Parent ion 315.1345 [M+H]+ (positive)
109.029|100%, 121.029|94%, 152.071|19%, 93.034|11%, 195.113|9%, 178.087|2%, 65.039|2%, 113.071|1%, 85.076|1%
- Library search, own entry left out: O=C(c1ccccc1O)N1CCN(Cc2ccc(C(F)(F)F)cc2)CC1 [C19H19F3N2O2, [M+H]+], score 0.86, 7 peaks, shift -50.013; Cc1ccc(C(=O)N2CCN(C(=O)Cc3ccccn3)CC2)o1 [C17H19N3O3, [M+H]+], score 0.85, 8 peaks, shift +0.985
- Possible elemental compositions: C12H21F3N2O2S (-1.1 ppm), C17H18N2O4 (+1.8 ppm), C20H17F3 (-3.2 ppm), C11H19N6O3P (+5.1 ppm), C8H17F3N8S (+7.4 ppm); 48 CHNOPSFCl formulas within 10 ppm
- Predicted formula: C17H18N2O4
- Main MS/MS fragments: 195.113 C10H15N2O2+; 152.071 C8H10NO2+; 121.029 C7H5O2+; 109.029 C6H5O2+; 93.034 C6H5O+
- Structure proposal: Cc1ccoc1C(=O)N1CCN(C(=O)c2ccccc2O)CC1
- Instrument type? Bruker timsTOF Pro 2
- Energy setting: 40 eV
- CCS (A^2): 175.7
